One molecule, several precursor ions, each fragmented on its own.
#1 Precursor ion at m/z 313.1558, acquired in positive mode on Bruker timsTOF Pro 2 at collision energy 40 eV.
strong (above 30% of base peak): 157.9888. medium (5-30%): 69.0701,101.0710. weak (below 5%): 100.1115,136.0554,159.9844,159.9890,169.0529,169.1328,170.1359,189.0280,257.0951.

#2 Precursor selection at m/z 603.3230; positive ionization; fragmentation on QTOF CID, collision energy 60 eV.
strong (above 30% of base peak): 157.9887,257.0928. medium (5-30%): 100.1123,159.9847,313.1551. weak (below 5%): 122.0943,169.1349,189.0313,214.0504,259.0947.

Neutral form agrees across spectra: 290.1666 from 313.1558 as [M+Na]+, 290.1669 from 603.3230 as [2M+Na]+.
Give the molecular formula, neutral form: C13H26N2O3S. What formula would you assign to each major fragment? from the [2M+Na]+ precursor, 257.0928 C9H18N2NaO3S+; 214.0504 C7H13NNaO3S+; 157.9887 C3H5NNaO3S+; 100.1123 C6H14N+. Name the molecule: 1-(1-cyclopropylethyl)-1-methyl-3-[2-(2-methylpropane-2-sulfonyl)ethyl]urea. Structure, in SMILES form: CC(C1CC1)N(C)C(=O)NCCS(=O)(=O)C(C)(C)C.
